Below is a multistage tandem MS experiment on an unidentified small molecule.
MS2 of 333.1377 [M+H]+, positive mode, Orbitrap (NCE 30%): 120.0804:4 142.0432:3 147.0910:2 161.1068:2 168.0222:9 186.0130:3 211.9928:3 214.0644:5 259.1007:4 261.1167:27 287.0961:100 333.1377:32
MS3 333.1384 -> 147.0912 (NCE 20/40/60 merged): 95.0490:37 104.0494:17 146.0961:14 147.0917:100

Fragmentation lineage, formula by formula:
C16H21N4O2S+ -(C7H10N2O2S)-> C9H11N2+
FORMULA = C16H20N4O2S
SMILES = C1CN(c2ccccc2)CCN1c1nc(N)c(C(=O)OCC)s1
NAME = Ethyl 4-amino-2-(4-phenylpiperazin-1-yl)-1,3-thiazole-5-carboxylate
